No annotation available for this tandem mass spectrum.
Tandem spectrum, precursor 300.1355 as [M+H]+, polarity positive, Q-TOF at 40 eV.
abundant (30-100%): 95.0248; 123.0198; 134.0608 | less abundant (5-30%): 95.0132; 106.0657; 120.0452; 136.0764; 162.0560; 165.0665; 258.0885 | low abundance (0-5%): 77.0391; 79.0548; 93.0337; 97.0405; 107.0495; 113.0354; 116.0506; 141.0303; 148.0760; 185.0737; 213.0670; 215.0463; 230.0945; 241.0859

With [M+H]+ as the ion type, we get M = 300.1355 - 1.0073 = 299.1282.
Searched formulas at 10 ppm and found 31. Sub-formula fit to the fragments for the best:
C16H17N3O3 +4.1 ppm, 99%
C11H18ClN7O +7.0 ppm, 94%
C10H18N7O2P +7.6 ppm, 98%
C9H14FN9O2 +9.3 ppm, 94%
Tied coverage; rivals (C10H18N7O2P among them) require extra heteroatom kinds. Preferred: C16H17N3O3, +4.1 ppm, RDBE 10.
Fragment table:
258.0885 C13H12N3O3+, loss of propene (C3H6)
165.0665 C8H9N2O2+, loss of C8H9NO
162.0560 C9H8NO2+, loss of C7H10N2O
136.0764 C8H10NO+, loss of C8H8N2O2
134.0608 C8H8NO+, loss of C8H10N2O2
123.0198 C5H3N2O2+, loss of C11H15NO
120.0452 C7H6NO+, loss of C9H12N2O2
106.0657 C7H8N+, loss of C9H10N2O3
95.0248 C4H3N2O+, loss of C12H15NO2
Final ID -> c1(=O)ccc(C(=O)N2CCOc3ccccc32)nn1CCC | C16H17N3O3
